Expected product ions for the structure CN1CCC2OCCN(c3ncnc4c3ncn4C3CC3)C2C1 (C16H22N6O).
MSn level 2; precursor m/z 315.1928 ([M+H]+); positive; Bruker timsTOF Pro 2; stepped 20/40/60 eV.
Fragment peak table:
{"peak_list": [[94.0658, 2.4], [96.0815, 15.7], [160.0639, 4.4], [162.0781, 6.1], [174.0798, 2.2], [200.0938, 2.1], [202.1093, 21.5], [240.1249, 4.0], [272.1513, 3.4], [315.1946, 100.0]]}
